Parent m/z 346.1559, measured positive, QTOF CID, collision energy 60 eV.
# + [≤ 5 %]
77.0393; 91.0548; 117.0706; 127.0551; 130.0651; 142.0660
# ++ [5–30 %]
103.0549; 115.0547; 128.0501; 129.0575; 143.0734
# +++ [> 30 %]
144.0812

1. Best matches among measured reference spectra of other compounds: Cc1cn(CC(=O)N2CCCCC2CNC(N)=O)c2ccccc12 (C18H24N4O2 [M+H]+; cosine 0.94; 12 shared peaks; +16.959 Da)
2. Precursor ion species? [M+H]+
3. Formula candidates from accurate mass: C18H20FN3O3 (-0.7 ppm), C21H19N3O2 (+2.6 ppm), C11H26ClFN5O2P (-3.0 ppm), C12H27NO8S (+8.4 ppm); 60 CHNOPSFCl formulas within 10 ppm
4. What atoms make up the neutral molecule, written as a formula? C21H19N3O2
5. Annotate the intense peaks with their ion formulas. 144.0812 C10H10N+, 143.0734 C10H9N+, 129.0575 C9H7N+, 128.0501 C9H6N+, 115.0547 C9H7+
6. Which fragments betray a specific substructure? 77.0393 = phenyl
7. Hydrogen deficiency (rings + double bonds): 14
8. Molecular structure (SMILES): Cc1cc(C(=O)N2CCc3c(cccc3C(N)=O)C2)c2ccccc2n1
